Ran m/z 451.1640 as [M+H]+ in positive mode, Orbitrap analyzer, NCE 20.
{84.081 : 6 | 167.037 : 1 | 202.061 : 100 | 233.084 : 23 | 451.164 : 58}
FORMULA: C23H23ClN6O2
PRECURSOR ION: C23H24ClN6O2+
CLASS: Triazoles
NAME: Nemorexant
SMILES: COc1ccc(-n2nccn2)c(C(=O)N2CCCC2(C)c2nc3c(C)c(Cl)ccc3[nH]2)c1
